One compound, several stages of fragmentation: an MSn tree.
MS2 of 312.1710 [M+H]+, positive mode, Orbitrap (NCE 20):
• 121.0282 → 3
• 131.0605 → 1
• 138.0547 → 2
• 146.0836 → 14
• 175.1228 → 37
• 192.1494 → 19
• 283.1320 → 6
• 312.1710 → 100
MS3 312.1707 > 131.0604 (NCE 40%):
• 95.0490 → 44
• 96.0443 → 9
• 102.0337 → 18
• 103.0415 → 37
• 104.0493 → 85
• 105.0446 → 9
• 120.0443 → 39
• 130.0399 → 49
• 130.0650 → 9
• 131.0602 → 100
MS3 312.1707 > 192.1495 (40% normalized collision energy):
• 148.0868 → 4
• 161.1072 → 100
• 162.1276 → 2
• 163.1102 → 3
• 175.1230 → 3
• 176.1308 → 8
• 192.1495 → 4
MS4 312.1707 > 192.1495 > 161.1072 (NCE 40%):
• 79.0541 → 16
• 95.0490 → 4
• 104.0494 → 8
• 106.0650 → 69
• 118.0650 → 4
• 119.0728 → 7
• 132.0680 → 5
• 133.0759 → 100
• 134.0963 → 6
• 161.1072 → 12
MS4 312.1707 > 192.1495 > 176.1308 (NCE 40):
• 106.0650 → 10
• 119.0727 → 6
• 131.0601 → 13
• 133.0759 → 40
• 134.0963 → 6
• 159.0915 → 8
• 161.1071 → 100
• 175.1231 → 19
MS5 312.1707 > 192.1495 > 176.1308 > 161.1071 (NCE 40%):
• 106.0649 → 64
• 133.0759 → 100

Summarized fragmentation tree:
C18H22N3O2+ -(C10H15NO2)-> C8H7N2+
C18H22N3O2+ -(C7H4O2)-> C11H18N3+ -(CH5N)-> C10H13N2+
C18H22N3O2+ -(C7H4O2)-> C11H18N3+ -(H2N)-> C11H16N2+ -(CH3)-> C10H13N2+
formula: C18H21N3O2
smiles: CCN(CC)c1ccc(C=NNC(=O)c2ccc(O)cc2)cc1
